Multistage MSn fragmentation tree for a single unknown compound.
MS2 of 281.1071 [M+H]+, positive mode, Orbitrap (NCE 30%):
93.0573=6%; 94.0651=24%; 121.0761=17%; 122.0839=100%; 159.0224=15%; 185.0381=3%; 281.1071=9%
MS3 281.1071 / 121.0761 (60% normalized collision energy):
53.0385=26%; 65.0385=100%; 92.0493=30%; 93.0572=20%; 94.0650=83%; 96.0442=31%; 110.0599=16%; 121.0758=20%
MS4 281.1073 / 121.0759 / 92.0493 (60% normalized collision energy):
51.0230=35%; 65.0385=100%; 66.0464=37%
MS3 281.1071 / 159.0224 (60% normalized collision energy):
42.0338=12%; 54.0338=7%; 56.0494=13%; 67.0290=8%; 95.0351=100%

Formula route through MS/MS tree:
C12H17N4O2S+, minus C5H8N2O2S gives C7H9N2+, minus CH3N gives C6H6N+
C12H17N4O2S+, minus C7H10N2 gives C5H7N2O2S+
Formula	C12H16N4O2S
Smiles	C(C)n1cc(S(=O)(=O)N(C)c2cccc(C)n2)cn1
Name	1-ethyl-N-methyl-N-(6-methylpyridin-2-yl)-1H-pyrazole-4-sulfonamide
